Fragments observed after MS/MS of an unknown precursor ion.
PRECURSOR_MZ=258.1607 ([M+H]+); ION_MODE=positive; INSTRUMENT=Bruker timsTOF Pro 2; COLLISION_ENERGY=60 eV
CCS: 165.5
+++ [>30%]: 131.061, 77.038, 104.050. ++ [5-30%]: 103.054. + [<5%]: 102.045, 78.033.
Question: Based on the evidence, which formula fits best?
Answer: C15H19N3O
Question: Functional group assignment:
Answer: amide; benzene ring; pyrazole
Question: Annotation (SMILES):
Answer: O=C(Cc1n[nH]c2ccccc12)NC1CCCCC1
Question: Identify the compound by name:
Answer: N-cyclohexyl-2-(1H-indazol-3-yl)acetamide
